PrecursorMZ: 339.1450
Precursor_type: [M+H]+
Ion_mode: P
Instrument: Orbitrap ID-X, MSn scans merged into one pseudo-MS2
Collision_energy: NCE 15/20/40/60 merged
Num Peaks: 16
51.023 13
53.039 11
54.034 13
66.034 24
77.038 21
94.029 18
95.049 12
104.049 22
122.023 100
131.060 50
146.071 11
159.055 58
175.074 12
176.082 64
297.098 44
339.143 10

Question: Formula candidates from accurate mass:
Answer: C18H18N4O3 (-0.5 ppm), C12H23ClF4N2O2 (-2.1 ppm), C15H19FN4O4 (-3.9 ppm); 27 CHNOPSFCl formulas within 5 ppm
Question: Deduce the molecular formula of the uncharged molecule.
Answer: C18H18N4O3
Question: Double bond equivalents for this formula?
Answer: 12
Question: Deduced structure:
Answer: CC(C)Oc1ccc(C(=O)NCc2nccnc2-c2ccco2)cn1
